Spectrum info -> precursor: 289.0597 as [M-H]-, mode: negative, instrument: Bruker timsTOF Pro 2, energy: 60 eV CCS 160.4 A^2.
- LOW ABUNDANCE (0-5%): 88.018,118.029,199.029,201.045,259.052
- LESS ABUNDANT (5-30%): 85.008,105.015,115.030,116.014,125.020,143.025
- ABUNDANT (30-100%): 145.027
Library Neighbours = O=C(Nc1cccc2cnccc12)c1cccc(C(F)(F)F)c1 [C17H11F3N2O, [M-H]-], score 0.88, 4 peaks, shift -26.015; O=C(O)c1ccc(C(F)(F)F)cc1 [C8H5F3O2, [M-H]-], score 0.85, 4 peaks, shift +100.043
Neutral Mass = 290.0667
Formula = C15H9F3N2O
Precursor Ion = C15H8F3N2O-
Fragments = 145.027 C7H4F3-; 143.025 C8H3N2O-; 115.030 C7H3N2-; 105.015 C7H2F-; 85.008 C7H-
Groups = amide; nitrile; benzene ring; trifluoromethyl
Smiles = N#Cc1cccc(NC(=O)c2ccc(C(F)(F)F)cc2)c1
